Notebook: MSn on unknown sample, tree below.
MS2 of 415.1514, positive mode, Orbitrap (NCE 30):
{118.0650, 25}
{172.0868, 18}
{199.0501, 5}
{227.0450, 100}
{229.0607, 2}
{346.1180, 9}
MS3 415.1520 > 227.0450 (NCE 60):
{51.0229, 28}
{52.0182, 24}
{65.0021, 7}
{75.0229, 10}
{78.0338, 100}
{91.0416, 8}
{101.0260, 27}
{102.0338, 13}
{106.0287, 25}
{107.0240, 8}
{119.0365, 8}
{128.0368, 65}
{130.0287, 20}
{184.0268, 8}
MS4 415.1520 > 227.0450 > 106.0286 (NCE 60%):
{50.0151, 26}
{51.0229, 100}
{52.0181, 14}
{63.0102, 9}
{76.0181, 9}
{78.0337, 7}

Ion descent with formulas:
C22H19N6O3+ -(C10H12N4)-> C12H7N2O3+
1. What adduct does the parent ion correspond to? [M+H]+
2. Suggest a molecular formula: C22H18N6O3
3. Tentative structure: Cc1noc2nc(-c3ccco3)cc(C(=O)NCc3ccccc3Cn3cncn3)c12
